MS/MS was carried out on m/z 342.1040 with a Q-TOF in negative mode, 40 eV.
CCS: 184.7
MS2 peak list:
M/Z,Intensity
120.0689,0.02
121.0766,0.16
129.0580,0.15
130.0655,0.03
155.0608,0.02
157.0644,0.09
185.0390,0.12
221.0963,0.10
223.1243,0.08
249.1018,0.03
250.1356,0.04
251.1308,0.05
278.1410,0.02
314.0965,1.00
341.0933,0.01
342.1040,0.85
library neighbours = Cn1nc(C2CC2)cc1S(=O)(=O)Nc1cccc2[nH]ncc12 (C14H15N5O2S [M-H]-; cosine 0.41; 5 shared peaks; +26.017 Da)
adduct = [M-H]-
formula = C16H17N5O2S
fragments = 185.0390 C7H9N2O2S-, 121.0766 C7H9N2-
rdbe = 11
groups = aniline nitrogen; sulfonamide; benzene ring; imidazole; pyrazole
smiles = O=S(=O)(Nc1ccc(-c2cn[nH]c2)cc1)c1cnc2n1CCCC2
